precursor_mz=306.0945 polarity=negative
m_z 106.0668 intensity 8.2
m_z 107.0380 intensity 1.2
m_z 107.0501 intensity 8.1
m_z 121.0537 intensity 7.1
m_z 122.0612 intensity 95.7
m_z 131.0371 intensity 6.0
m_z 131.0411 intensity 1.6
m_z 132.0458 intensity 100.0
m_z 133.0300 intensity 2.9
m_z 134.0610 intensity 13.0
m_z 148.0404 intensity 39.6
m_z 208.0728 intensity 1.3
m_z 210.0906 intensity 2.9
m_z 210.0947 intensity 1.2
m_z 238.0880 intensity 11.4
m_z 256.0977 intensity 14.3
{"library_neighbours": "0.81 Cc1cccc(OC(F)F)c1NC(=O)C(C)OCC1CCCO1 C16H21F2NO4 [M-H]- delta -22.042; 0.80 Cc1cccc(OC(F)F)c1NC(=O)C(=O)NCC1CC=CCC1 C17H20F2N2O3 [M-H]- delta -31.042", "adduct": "[M-H]-", "neutral_mass": "307.1020", "formula": "C16H15F2NO3", "fragments": "256.0977 C15H14NO3-, 148.0404 C8H6NO2-, 134.0610 C8H8NO-, 132.0458 C8H6NO-, 122.0612 C7H8NO-", "smiles": "Cc1cccc(OC(F)F)c1NC(=O)C1CC1c1ccco1", "name": "N-[2-(difluoromethoxy)-6-methylphenyl]-2-(furan-2-yl)cyclopropane-1-carboxamide", "instrument": "Bruker timsTOF Pro 2", "collision_energy": "40 eV", "ccs": "167.8"}
